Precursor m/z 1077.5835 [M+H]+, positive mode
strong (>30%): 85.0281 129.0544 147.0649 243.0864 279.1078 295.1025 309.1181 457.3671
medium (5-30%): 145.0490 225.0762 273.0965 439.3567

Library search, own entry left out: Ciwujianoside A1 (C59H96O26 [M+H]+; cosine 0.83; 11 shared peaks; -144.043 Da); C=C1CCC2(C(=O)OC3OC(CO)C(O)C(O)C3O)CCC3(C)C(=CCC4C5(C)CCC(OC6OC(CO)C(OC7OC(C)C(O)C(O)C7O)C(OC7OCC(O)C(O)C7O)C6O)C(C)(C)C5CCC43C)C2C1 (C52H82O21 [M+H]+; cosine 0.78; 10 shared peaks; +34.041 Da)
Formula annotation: C53H88O22
Which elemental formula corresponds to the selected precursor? C53H89O22+
What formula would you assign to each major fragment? 457.3671 C30H49O3+; 309.1181 C12H21O9+; 295.1025 C11H19O9+; 279.1078 C11H19O8+; 243.0864 C11H15O6+; 147.0649 C6H11O4+; 129.0544 C6H9O3+; 85.0281 C4H5O2+
To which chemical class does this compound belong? Triterpenoids
Predicted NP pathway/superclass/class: Terpenoids > Triterpenoids
Suggested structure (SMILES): CC1OC(OC2C(OC3COC(OC4CCC5(C)C(CCC6(C)C5CCC57OCC8(CCC(C)(CO)CC85)C(O)CC67C)C4(C)C)C(OC4OC(CO)C(O)C(O)C4O)C3O)OC(CO)C(O)C2O)C(O)C(O)C1O
So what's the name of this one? ardisicrenoside A
Note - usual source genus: Ardisia
Instrument: Orbitrap ID-X
Which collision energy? 20% (normalized)
